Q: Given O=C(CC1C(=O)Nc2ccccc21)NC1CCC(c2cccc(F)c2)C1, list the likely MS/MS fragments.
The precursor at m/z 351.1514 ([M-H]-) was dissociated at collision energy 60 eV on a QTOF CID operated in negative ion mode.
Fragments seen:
146.0614	550
144.0457	999
131.0379	150
128.0509	194
118.0662	72
116.0509	425
